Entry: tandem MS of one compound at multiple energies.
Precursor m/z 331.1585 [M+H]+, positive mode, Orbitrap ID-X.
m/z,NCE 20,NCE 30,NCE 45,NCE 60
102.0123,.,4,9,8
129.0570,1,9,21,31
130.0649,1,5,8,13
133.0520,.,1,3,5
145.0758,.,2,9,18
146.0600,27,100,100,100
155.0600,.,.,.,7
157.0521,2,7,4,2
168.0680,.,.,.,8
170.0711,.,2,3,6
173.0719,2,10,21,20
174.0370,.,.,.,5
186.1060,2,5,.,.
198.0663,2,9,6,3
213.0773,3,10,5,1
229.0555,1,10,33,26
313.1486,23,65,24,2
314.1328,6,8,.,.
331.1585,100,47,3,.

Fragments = 313.1486 C17H21N4S+; 229.0555 C11H9N4S+; 213.0773 C11H9N4O+
Formula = C17H22N4OS
Smiles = CCCCCCSc1nnc2c(n1)OC(C)Nc1ccccc1-2
